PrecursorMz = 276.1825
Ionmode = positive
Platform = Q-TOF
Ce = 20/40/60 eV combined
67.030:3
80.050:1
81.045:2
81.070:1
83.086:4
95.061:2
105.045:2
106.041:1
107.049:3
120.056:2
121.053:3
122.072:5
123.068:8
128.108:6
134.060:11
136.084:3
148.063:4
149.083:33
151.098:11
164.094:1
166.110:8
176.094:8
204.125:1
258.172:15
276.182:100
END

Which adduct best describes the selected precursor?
[M+H]+
Candidate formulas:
C11H22FN5O2 (-1.9 ppm), C14H21N5O (+2.2 ppm), C14H29NS2 (+3.9 ppm), C9H21F4N5 (+7.0 ppm); 7 CHNOPSFCl formulas within 10 ppm
Formula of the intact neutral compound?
C14H21N5O
Annotate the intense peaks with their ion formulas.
258.172 C14H20N5+; 176.094 C8H10N5+; 166.110 C7H12N5+; 151.098 C7H11N4+; 149.083 C7H9N4+; 148.063 C6H6N5+; 128.108 C7H14NO+; 123.068 C5H7N4+
Ring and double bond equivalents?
7
Identify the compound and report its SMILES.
CCc1nn(C)c2[nH]nc(NC(=O)C3CCCCC3)c12
